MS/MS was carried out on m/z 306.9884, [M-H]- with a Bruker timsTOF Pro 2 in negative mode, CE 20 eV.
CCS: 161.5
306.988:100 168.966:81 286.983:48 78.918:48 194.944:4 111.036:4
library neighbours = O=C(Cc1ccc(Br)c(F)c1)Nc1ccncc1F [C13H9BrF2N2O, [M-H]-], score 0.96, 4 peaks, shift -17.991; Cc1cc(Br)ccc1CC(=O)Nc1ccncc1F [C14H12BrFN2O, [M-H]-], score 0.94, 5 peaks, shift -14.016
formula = C13H10BrFN2O
diagnostic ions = 78.918 = bromide
smiles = O=C(Cc1cccc(Br)c1)Nc1ccncc1F
